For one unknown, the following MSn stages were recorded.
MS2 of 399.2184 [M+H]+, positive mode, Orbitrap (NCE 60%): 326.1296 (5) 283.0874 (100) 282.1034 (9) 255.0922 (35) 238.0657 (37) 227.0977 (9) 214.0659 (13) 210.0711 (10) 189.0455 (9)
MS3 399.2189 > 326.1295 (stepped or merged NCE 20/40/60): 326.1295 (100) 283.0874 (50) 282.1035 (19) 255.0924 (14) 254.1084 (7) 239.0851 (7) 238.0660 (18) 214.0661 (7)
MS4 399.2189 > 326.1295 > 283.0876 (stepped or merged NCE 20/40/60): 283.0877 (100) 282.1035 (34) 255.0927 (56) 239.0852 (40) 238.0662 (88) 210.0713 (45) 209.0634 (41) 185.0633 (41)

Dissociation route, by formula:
C22H28FN4O2+ -(C4H11N)-> C18H17FN3O2+ -(C2H5N)-> C16H12FN2O2+
{"formula": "C22H27FN4O2", "smiles": "CCN(CC)CCNC(=O)c1c(C)[nH]c(C=C2C(=O)Nc3ccc(F)cc32)c1C", "name": "Sunitinib"}
